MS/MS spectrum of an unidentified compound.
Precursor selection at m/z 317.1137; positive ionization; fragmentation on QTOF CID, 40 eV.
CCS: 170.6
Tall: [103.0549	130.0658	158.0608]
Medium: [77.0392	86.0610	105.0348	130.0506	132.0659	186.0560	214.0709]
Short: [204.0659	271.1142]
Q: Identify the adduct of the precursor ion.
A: [M+H]+
Q: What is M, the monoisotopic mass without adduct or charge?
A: 316.1059
Q: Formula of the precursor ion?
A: C16H17N2O5+
Q: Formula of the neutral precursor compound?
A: C16H16N2O5
Q: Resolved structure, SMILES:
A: O=C(O)C1CN(C(=O)Cc2coc(-c3ccccc3)n2)CCO1
Q: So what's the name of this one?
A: 4-[2-(2-phenyl-1,3-oxazol-4-yl)acetyl]morpholine-2-carboxylic acid
